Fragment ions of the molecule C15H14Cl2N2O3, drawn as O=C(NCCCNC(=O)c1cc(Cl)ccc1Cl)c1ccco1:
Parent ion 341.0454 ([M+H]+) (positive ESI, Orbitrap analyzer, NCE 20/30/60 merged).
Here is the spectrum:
BIG PEAKS	95.0123, 152.0706, 172.9554, 230.0140, 341.0453
MID-SIZE PEAKS	124.0392, 151.0863
